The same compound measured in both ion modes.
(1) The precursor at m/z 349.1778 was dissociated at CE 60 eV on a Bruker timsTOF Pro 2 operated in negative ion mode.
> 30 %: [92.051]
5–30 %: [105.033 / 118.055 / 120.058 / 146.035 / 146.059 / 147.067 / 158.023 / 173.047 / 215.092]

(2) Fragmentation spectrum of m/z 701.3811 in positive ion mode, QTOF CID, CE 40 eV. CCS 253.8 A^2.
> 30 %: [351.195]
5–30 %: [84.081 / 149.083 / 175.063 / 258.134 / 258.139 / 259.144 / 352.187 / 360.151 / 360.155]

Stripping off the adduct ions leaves 350.1851 from 349.1778 as [M-H]-, 350.1869 from 701.3811 as [2M+H]+.
Question: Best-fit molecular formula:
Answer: C19H22N6O
Question: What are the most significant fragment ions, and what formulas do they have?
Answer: from the [2M+H]+ precursor, 351.195 C19H23N6O+, 258.134 C13H16N5O+, 175.063 C8H7N4O+, 149.083 C7H9N4+, 84.081 C5H10N+
Question: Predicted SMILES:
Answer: [nH]1cc(C(=O)N2CCCC(Nc3ccccc3)C2)c(-c2cnn(C)c2)n1
